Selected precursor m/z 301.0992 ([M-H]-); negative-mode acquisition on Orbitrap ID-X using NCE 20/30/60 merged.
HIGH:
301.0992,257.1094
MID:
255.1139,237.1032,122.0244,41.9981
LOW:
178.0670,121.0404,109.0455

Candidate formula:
C16H15FN2O3
Deduced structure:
O=C(NCCCc1cccc(F)c1)c1ccnc(C(=O)O)c1
